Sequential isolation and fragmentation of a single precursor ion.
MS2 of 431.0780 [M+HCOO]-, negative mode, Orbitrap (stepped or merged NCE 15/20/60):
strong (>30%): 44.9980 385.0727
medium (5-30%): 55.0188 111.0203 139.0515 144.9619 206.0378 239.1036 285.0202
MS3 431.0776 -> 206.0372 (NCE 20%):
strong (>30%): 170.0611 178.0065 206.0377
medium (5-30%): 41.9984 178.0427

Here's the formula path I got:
C18H21Cl2N2O6- -(C7H12ClNO5)-> C11H9ClNO-
{"formula": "C17H20Cl2N2O4", "name": "methyl 3-{[1-(3,5-dichlorobenzoyl)pyrrolidin-2-yl]formamido}-2-methylpropanoate", "smiles": "COC(=O)C(C)CNC(=O)C1CCCN1C(=O)c1cc(Cl)cc(Cl)c1"}
